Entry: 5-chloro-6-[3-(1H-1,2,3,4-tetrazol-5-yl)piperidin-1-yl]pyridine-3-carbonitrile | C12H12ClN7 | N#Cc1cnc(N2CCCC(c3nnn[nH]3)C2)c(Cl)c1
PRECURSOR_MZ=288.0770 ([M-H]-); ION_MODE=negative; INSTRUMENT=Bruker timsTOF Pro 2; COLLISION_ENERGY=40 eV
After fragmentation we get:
mz_array = [89.0125, 115.0287, 116.0256, 129.0362, 141.0451, 142.0405, 151.0063, 152.0015, 165.0087, 168.0573, 169.0488, 170.0725, 178.0179]
intensity_array = [4, 5, 100, 2, 2, 18, 43, 45, 2, 8, 4, 4, 22]
